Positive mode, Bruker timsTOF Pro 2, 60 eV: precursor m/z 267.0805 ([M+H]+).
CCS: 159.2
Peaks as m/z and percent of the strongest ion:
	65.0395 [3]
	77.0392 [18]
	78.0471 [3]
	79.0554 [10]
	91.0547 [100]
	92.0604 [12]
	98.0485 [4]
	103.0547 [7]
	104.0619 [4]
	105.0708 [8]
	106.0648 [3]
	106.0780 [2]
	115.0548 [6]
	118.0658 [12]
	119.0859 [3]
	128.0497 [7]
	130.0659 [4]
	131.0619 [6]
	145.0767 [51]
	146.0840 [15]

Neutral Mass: 266.0725
Precursor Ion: C12H15N2O3S+
Fragments: 105.0708 C8H9+; 104.0619 C8H8+; 103.0547 C8H7+; 98.0485 C4H6N2O+; 91.0547 C7H7+; 77.0392 C6H5+
Diagnostic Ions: 77.0392 = phenyl
Formula: C12H14N2O3S
Rdbe: 7
Groups: benzene ring
Smiles: Cc1ccc(S(=O)(=O)Cc2noc(C)n2)c(C)c1
